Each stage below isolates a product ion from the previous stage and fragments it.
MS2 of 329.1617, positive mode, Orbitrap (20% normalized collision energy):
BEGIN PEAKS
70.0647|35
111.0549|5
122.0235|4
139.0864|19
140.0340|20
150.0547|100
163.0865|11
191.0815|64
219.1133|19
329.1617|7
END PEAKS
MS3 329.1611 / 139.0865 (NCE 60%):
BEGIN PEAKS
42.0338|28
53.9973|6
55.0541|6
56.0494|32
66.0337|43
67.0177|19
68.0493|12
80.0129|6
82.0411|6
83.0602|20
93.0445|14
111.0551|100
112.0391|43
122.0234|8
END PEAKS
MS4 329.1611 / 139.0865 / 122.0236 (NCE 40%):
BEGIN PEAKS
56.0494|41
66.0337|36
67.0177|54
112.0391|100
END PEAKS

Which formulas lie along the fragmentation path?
C17H21N4O3+, minus C10H10N2O2 gives C7H11N2O+
Adduct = [M+H]+
Formula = C17H20N4O3
Smiles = O(c1ccc(C)nn1)C1CCN(C(=O)c2cccnc2OCC)C1
